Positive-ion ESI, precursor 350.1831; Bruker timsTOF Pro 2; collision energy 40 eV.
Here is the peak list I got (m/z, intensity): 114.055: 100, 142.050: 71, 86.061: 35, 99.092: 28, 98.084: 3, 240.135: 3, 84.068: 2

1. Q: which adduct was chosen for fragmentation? [M+H]+
2. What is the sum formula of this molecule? C16H23N5O4
3. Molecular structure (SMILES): CN1CCN(C(=O)CN2CCOCC2=O)CC1c1nc(C2CC2)no1
